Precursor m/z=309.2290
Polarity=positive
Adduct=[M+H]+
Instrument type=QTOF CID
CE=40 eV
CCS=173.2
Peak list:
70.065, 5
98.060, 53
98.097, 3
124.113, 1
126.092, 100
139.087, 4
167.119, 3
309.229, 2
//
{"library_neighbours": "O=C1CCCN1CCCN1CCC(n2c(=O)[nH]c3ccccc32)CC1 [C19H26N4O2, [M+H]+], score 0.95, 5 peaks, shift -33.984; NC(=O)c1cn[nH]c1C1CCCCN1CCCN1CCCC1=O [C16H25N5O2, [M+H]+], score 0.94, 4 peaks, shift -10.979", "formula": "C16H28N4O2", "fragments": "139.087 C7H11N2O+; 126.092 C7H12NO+; 98.060 C5H8NO+; 70.065 C4H8N+", "diagnostic_ions": "70.065 = pyrrolinium (proline/pyrrolidine immonium)", "smiles": "CN1CCN(C2CCN(CCCN3CCCC3=O)CC2)C1=O"}
